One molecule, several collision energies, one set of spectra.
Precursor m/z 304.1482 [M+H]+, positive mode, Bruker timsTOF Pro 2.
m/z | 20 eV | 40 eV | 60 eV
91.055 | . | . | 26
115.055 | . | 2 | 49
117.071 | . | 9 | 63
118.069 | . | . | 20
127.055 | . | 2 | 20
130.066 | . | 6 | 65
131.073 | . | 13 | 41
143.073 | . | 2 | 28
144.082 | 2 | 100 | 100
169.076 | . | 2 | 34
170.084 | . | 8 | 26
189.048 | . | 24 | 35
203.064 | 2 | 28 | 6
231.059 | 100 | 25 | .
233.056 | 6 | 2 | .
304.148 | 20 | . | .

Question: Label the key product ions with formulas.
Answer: 231.059 C12H11N2OS+, 203.064 C11H11N2S+, 189.048 C10H9N2S+, 118.069 C5H12NS+, 91.055 C7H7+
Question: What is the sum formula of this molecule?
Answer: C16H21N3OS
Question: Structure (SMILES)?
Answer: CCN(CC)C(=O)CSc1nccn1-c1cccc(C)c1
